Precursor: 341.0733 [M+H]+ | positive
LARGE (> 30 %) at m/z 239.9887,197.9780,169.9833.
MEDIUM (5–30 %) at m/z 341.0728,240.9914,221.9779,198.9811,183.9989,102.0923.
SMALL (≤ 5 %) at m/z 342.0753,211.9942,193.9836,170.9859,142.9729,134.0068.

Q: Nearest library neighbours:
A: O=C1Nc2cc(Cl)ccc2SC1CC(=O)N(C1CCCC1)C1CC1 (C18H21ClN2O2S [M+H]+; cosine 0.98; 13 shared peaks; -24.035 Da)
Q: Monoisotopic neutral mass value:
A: 340.0648
Q: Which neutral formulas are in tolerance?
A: C12H16Cl2F2N4O (-2.6 ppm), C8H19F2N2O6PS (-2.7 ppm), C15H17ClN2O3S (+3.5 ppm); 116 CHNOPSFCl formulas within 10 ppm
Q: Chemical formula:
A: C15H17ClN2O3S
Q: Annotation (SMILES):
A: CC1COCCN1C(=O)CC1Sc2ccc(Cl)cc2NC1=O
Q: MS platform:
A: Bruker timsTOF Pro 2
Q: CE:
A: stepped 20/40/60 eV
Q: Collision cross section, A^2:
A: 177.1
